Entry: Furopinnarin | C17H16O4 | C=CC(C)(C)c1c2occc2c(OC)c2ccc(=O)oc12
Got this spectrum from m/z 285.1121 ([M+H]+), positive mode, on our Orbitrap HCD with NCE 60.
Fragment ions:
# 5 to 30%
171.0805, 227.0339
# over 30%
199.0752 [C13H11O2+], 212.0468 [C13H8O3+], 227.0704 [C14H11O3+], 240.0416 [C14H8O4+], 253.0494, 255.0651 [C15H11O4+]
